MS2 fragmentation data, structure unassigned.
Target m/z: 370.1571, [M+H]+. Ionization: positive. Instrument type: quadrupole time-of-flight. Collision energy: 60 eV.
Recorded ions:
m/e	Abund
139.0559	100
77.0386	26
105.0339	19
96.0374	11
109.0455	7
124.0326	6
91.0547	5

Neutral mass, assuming [M+H]+: 370.1571 - 1.0073 = 369.1498 Da.
Entry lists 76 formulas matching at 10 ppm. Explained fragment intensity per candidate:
C17H21F2N3O4 -0.5 ppm, 100%
C20H20FN3O3 +2.6 ppm, 100%
C18H22F3N3S +3.2 ppm, 100%
C10H18F3N9O3 +3.7 ppm, 100%
C18H17F2N7 -4.1 ppm, 100%
No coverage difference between C20H20FN3O3 and C18H17F2N7 was observed; formula = C20H20FN3O3 (+2.6 ppm, RDBE 12).
Sub-formulas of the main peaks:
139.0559 C8H8FO+, loss of C12H13N3O2
109.0455 C7H6F+, loss of C13H15N3O3; fluorobenzyl
105.0339 C7H5O+, loss of C13H16FN3O2
96.0374 C6H5F+, loss of C14H16N3O3
91.0547 C7H7+, loss of C13H14FN3O3; benzyl/tropylium
77.0386 C6H5+, loss of C14H16FN3O3; phenyl
Bond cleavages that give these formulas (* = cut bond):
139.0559 *Cc1ccc(OC)c(F)c1
109.0455 *Cc1ccc(*)c(F)c1
105.0339 *c1ccc(OC)c(*)c1
96.0374 *c1ccc(*)c(F)c1
Final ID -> c1ccccc1-n1cc(OC)c(C(=O)N(C)Cc2ccc(OC)c(F)c2)n1 | C20H20FN3O3
